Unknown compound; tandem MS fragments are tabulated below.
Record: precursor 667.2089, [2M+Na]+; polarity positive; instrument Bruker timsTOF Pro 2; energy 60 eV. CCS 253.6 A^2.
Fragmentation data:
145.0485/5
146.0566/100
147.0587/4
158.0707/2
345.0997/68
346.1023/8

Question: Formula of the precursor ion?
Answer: C28H36N8NaO6S2+
Question: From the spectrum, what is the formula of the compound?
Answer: C14H18N4O3S
Question: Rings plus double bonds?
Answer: 8
Question: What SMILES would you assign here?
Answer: COc1ccc(S(=O)(=O)N2CCCn3ncnc32)c(C)c1C
